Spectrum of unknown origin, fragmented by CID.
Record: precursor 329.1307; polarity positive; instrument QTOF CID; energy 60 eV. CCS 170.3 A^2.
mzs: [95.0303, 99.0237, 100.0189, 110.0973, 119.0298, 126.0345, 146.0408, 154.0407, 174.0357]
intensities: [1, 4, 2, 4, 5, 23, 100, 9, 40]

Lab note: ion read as [M+H]+, so M = 329.1307 - 1.0073 = 328.1234 Da.
Accurate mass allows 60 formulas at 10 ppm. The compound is C18H17FN2O3 (+3.4 ppm, 11 rings plus double bonds).
Identify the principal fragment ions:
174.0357 C10H5FNO+, loss of C8H13NO2
146.0408 C9H5FN+, loss of C9H13NO3
110.0973 C7H12N+, loss of C11H6FNO3
Product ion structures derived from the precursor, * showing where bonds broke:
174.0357 *C(=O)c1cc(F)cc2cccnc12
146.0408 *c1cc(F)cc2cccnc12
110.0973 *C1C2CCCC2CN1*
Verdict: 2-(6-fluoroquinoline-8-carbonyl)-octahydrocyclopenta[c]pyrrole-1-carboxylic acid, formula C18H17FN2O3, SMILES O=C(O)C1C2CCCC2CN1C(=O)c1cc(F)cc2cccnc12.
